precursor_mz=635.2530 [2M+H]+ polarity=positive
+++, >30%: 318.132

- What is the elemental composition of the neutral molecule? C15H18F3NO3
- Unsaturation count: 6
- Which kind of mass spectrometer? Bruker timsTOF Pro 2
- Energy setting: 20 eV
- Collision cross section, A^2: 234.2
